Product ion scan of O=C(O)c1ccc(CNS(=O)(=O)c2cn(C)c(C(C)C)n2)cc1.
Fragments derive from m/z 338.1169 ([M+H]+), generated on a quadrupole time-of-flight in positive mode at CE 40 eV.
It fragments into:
x = np.array([77.039, 107.050, 123.092, 134.061, 135.045, 187.054, 243.113])
h = np.array([4, 64, 4, 7, 100, 5, 4])
